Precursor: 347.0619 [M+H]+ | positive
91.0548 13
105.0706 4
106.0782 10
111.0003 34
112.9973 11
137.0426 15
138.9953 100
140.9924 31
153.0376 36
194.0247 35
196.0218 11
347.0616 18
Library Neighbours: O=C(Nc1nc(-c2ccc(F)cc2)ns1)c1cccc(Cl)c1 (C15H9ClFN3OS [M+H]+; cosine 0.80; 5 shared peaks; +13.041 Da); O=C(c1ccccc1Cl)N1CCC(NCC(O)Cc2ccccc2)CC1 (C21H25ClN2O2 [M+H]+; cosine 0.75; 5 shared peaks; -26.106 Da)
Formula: C17H15ClN2O2S
Fragments: 153.0376 C8H9OS+; 137.0426 C8H9S+; 111.0003 C6H4Cl+; 106.0782 C8H10+; 105.0706 C8H9+; 91.0548 C7H7+
Rdbe: 11
Smiles: c1cc(-c2nc(CS(=O)c3ccc(C)c(C)c3)no2)ccc1Cl
Instrument: Bruker timsTOF Pro 2
Collision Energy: 20/40/60 eV combined
Ccs: 178.4
